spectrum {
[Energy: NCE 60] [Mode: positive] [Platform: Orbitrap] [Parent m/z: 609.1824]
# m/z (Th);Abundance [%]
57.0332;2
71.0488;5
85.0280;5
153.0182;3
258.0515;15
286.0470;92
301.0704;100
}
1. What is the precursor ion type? [M+H]+
2. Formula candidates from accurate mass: C23H40ClF6O3PS2 (+0.3 ppm), C15H30F5N8O10P (+1.4 ppm), C28H32O15 (+1.6 ppm); 467 CHNOPSFCl formulas within 5 ppm
3. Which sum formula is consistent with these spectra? C28H32O15
4. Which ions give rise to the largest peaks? 301.0704 C16H13O6+, 286.0470 C15H10O6+, 258.0515 C14H10O5+
5. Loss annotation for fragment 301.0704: C12H20O9
6. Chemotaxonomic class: Flavonoids / Flavonoid glycosides
7. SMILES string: COc1ccc(-c2cc(=O)c3c(O)cc(OC4OC(COC5OC(C)C(O)C(O)C5O)C(O)C(O)C4O)cc3o2)cc1O
8. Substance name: diosmin
